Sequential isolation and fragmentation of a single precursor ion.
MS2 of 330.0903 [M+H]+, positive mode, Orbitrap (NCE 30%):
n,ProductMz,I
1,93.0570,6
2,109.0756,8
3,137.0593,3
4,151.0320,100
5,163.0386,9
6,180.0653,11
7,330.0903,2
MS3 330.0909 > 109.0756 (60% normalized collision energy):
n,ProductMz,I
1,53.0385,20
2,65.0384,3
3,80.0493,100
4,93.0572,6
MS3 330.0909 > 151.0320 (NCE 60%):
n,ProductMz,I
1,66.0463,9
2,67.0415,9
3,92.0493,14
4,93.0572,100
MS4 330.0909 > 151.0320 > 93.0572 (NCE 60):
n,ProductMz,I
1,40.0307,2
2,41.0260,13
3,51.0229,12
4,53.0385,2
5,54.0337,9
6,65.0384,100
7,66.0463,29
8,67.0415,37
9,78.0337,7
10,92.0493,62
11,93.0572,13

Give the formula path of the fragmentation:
C16H16N3O3S+ -(C10H7NO3S)-> C6H9N2+
C16H16N3O3S+ -(C9H9NO3)-> C7H7N2S+ -(CNS)-> C6H7N+
FORMULA	C16H15N3O3S
SMILES	O=C(NC(=S)NCc1cccnc1)c1ccc2c(c1)OCCO2
